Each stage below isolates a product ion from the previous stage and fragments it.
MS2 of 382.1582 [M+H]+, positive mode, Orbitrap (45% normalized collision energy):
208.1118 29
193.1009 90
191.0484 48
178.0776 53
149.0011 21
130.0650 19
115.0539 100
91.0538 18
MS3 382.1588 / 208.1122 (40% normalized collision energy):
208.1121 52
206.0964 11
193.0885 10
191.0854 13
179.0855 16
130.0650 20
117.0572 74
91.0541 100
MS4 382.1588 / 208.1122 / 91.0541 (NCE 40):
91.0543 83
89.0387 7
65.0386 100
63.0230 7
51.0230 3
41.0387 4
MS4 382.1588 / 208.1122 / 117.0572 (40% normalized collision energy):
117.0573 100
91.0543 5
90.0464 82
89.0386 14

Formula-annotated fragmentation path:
C21H24N3O2S+, minus C6H10N2O2S gives C15H14N+, minus C8H7N gives C7H7+
C21H24N3O2S+, minus C6H10N2O2S gives C15H14N+, minus C7H7 gives C8H7N+
Which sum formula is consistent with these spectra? C21H23N3O2S
Any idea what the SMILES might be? CC(C)n1cnc(S(=O)(=O)N2Cc3ccccc3C(c3ccccc3)C2)c1
